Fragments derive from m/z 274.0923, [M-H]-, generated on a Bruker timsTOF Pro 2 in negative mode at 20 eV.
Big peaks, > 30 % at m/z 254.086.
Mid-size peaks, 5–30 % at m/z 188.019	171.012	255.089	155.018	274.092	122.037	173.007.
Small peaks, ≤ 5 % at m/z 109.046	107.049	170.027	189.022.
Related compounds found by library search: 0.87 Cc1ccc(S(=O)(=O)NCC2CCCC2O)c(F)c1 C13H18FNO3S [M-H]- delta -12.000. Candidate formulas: C12H18FNO3S (+1.6 ppm), C10H20F3NS2 (+2.4 ppm), C7H14ClN9O (-5.1 ppm); 23 CHNOPSFCl formulas within 10 ppm. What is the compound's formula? C12H18FNO3S. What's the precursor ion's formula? C12H17FNO3S-. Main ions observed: 254.086 C12H16NO3S-; 188.019 C7H7FNO2S-; 109.046 C7H6F-. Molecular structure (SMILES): CCCC(O)CNS(=O)(=O)c1ccc(C)cc1F.
